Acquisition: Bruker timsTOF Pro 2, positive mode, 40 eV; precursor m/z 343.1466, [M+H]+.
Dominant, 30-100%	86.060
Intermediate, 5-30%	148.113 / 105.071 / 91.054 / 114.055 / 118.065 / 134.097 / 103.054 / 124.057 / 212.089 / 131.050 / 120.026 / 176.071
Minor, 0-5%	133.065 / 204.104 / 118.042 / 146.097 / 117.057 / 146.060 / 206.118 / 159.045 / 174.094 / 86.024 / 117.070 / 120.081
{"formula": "C16H20F2N2O4", "smiles": "CCN1C(=O)COC(C(=O)NCC(F)(F)CO)C1c1ccccc1"}
